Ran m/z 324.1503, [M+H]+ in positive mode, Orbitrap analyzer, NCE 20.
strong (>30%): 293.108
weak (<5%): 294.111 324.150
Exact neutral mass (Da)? 323.1434
Candidate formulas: C9H16F3N9O (+0.1 ppm), C19H18FN3O (-1.1 ppm), C13H26ClN3O2S (-1.2 ppm), C21H22ClN (-3.3 ppm), C14H21N5O2S (+4.4 ppm); 18 CHNOPSFCl formulas within 5 ppm
Which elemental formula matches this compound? C19H18FN3O
Index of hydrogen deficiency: 12
Key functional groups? lactam, secondary amine, benzene ring, indole, aryl fluoride
Top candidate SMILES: CNCc1ccc(-c2[nH]c3cc(F)cc4c3c2CCNC4=O)cc1
Which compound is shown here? Rucaparib
